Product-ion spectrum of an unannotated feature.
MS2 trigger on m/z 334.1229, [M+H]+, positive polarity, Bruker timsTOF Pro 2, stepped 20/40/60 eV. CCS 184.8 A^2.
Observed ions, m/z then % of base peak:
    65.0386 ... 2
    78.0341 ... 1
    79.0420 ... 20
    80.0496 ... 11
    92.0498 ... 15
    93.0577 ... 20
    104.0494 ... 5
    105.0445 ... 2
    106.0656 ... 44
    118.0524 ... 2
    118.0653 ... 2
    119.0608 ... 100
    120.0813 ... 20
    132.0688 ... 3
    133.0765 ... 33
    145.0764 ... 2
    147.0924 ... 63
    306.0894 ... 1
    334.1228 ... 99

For [M+H]+ the neutral molecule weighs 334.1229 - 1.0073 = 333.1156.
68 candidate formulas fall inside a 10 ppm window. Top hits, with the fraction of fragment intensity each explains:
C16H17ClFN5 -0.1 ppm, 100%
C9H19N9OS2 +0.7 ppm, 100%
C16H19N3O3S +2.7 ppm, 100%
C17H12FN7 +5.4 ppm, 100%
The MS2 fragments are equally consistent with C16H19N3O3S and with C17H12FN7; C16H19N3O3S is the formula (+2.7 ppm, RDBE 9).
Key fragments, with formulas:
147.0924 C9H11N2+, loss of C7H9NO3S
133.0765 C8H9N2+, loss of C8H11NO3S
119.0608 C7H7N2+, loss of C9H13NO3S
106.0656 C7H8N+, loss of C9H12N2O3S
93.0577 C6H7N+, loss of C10H13N2O3S
Which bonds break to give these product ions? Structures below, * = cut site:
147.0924 *N(Cc1ccncc1)C1CC1
93.0577 *Cc1ccncc1
Formula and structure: C16H19N3O3S; CCOc1ccc(S(=O)(=O)N(Cc2ccncc2)C2CC2)cn1
